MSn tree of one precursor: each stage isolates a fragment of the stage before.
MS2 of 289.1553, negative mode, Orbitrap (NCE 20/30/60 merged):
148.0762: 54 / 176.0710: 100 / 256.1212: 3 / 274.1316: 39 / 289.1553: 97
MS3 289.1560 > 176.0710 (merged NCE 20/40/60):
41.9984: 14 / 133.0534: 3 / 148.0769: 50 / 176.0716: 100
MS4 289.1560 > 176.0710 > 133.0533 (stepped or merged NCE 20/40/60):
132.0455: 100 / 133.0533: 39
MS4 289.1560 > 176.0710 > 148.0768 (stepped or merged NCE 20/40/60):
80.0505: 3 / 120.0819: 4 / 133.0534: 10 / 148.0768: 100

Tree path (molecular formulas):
C16H21N2O3- -(C6H11NO)-> C10H10NO2- -(C2H3O)-> C8H7NO-
C16H21N2O3- -(C6H11NO)-> C10H10NO2- -(CO)-> C9H10NO-
{"adduct": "[M-H]-", "formula": "C16H22N2O3", "smiles": "COc1cc(C)c(NC(=O)C2CCCC(=O)N2)c(C)c1C"}
